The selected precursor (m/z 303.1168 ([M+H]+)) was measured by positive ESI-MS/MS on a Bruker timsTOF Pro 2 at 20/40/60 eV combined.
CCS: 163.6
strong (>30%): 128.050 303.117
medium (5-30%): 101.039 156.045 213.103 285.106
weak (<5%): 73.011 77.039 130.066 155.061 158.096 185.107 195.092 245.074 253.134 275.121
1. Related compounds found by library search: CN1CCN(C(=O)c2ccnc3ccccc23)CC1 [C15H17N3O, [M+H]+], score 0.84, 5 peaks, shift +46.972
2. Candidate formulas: C10H24Cl2N4S (-1.2 ppm), C16H18N2O2S (+2.1 ppm), C11H13F3N6O (-2.5 ppm); 49 CHNOPSFCl formulas within 10 ppm
3. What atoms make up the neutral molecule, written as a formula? C16H18N2O2S
4. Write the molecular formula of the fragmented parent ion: C16H19N2O2S+
5. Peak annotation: 285.106 C16H17N2OS+, 213.103 C13H13N2O+, 156.045 C10H6NO+, 130.066 C9H8N+, 128.050 C9H6N+
6. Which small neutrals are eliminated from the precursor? H2O (water) to 285.106
7. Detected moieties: amide, benzene ring, pyridine
8. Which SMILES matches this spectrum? CC1CN(C(=O)c2nccc3ccccc23)CC(C)S1=O
9. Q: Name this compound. 4-(isoquinoline-1-carbonyl)-2,6-dimethyl-1lambda4-thiomorpholin-1-one
